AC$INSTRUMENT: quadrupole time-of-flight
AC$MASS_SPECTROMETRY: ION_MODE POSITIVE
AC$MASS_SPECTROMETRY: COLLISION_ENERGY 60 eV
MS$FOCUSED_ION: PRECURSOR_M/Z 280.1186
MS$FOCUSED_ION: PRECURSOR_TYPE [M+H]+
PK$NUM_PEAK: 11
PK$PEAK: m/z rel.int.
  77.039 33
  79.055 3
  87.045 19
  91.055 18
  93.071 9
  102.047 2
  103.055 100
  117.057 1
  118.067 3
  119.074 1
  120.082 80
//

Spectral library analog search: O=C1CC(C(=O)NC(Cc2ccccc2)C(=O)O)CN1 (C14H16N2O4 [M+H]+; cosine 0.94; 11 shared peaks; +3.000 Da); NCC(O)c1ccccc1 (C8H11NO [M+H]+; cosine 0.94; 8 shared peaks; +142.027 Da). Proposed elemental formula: C14H17NO5. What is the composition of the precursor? C14H18NO5+. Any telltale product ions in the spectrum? 120.082 = phenylalanine immonium; 91.055 = benzyl/tropylium; 77.039 = phenyl. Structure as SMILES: O=C(O)C(Cc1ccccc1)NC(=O)C1COCCO1.
